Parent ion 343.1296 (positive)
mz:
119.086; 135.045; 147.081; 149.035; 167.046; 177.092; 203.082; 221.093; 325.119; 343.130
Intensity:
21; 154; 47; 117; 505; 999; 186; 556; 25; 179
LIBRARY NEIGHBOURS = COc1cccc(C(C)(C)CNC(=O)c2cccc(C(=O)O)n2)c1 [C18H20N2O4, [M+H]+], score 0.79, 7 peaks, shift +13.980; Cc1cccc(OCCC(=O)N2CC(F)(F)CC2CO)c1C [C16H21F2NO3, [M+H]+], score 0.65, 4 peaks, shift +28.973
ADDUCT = [M+H]+
CANDIDATE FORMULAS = C11H24ClN4O4P (-0.1 ppm), C18H18N2O5 (+2.2 ppm), C12H23ClN2O7 (+8.6 ppm), C21H20F2S (-8.9 ppm); 76 CHNOPSFCl formulas within 10 ppm
FORMULA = C18H18N2O5
PRECURSOR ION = C18H19N2O5+
GROUPS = carboxylic acid; amide; benzene ring; pyridine
SMILES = c12ccc(C(C)(C)CNC(=O)c3cccc(C(=O)O)n3)cc1OCO2
NAME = 6-{[2-(1,3-dioxaindan-5-yl)-2-methylpropyl]carbamoyl}pyridine-2-carboxylic acid
INSTRUMENT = Bruker timsTOF Pro 2
COLLISION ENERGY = 20 eV
CCS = 183.2
